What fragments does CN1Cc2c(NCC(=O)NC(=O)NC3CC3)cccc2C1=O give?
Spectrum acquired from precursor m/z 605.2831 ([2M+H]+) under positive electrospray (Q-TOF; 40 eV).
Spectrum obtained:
141.066[12.6%](C6H9N2O2+)  163.087[5.1%](C9H11N2O+)  175.087[23.1%](C10H11N2O+)  220.108[66.7%](C11H14N3O2+)  246.088[100.0%](C12H12N3O3+)  303.146[85.6%](C15H19N4O3+)
CCS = 223.0
